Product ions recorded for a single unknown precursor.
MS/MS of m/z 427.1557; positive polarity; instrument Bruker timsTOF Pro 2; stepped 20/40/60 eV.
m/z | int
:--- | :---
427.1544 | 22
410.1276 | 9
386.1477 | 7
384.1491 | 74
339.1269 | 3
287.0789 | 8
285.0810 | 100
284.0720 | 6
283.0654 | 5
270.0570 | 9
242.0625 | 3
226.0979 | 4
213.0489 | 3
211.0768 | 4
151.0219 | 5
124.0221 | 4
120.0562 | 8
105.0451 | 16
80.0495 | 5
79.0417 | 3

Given [M+H]+, one obtains M = 427.1557 - 1.0073 = 426.1484 Da.
Taking C20H22N6O3S from the 209 candidates at 10 ppm (+2.4 ppm error, RDBE 13).
Fragment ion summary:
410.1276 C20H20N5O3S+, loss of ammonia (H3N)
384.1491 C19H22N5O2S+, loss of isocyanic acid (CHNO)
339.1269 C18H19N4OS+, loss of C2H4N2O2
285.0810 C14H13N4OS+, loss of C6H10N2O2
283.0654 C14H11N4OS+, loss of C6H12N2O2
80.0495 C5H6N+, loss of C15H17N5O3S
79.0417 C5H5N+, loss of C15H18N5O3S
Fragment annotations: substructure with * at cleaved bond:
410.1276 *C(=O)NC(=O)C(Sc1nnc(-c2ccncc2)n1-c1ccc(OC)cc1)C(C)C
384.1491 *NC(=O)C(Sc1nnc(-c2ccncc2)n1-c1ccc(OC)cc1)C(C)C
339.1269 *C(Sc1nnc(-c2ccncc2)n1-c1ccc(OC)cc1)C(C)C
285.0810 *Sc1nnc(-c2ccncc2)n1-c1ccc(OC)cc1
Compound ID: (2-{[4-(4-methoxyphenyl)-5-(pyridin-4-yl)-4H-1,2,4-triazol-3-yl]sulfanyl}-3-methylbutanoyl)urea; molecular formula C20H22N6O3S; SMILES COc1ccc(-n2c(SC(C(=O)NC(N)=O)C(C)C)nnc2-c2ccncc2)cc1
